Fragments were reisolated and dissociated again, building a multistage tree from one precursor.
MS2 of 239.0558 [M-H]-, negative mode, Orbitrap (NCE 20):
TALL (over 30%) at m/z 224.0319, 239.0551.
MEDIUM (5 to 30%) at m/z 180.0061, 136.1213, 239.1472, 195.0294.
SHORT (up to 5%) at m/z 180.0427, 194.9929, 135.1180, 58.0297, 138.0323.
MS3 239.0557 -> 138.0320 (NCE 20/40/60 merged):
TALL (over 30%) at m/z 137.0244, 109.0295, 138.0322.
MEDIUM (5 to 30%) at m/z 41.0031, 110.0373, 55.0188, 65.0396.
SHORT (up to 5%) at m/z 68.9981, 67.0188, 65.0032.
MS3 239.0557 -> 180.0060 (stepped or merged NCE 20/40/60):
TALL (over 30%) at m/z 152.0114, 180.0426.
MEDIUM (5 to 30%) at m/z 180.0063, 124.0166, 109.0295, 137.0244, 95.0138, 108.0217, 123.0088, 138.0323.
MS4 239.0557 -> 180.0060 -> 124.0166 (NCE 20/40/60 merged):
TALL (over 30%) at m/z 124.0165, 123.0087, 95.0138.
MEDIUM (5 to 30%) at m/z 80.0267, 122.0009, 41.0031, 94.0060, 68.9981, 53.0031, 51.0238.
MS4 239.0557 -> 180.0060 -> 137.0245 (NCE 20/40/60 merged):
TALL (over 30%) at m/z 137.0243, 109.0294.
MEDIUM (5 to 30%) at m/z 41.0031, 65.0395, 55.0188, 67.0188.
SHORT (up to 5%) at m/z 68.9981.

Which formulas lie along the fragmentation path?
C11H11O6- -(C4H5O3)-> C7H6O3-
C11H11O6- -(C3H7O)-> C8H4O5- -(C2O2)-> C6H4O3-
{"formula": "C11H12O6", "smiles": "COc1c(O)cc2c(c1O)C(C(C)O)OC2=O"}
